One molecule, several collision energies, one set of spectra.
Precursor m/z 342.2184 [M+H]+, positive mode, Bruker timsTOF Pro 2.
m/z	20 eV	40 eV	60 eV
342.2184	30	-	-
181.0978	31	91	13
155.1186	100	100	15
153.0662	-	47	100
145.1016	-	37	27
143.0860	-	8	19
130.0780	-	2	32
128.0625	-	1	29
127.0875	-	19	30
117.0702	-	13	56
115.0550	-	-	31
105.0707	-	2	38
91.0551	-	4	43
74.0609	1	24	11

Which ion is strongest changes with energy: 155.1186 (C8H15N2O+) at the low end, 153.0662 (C7H9N2O2+) at the high end.
formula	C20H27N3O2
smiles	C1CCC1C(=O)NC1CN(C(=O)NCC2(C)Cc3ccccc3C2)C1
